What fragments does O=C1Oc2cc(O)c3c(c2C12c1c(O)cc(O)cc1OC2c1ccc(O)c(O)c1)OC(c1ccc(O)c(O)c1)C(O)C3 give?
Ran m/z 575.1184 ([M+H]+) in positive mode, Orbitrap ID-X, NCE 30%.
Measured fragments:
intense [above 30% of base peak] | 395.0770
moderate [5-30%] | 123.0438; 285.0398; 297.0401; 299.0554; 353.0672; 407.0775; 423.0717
faint [below 5%] | 257.0447; 258.0518; 311.0562; 435.0710
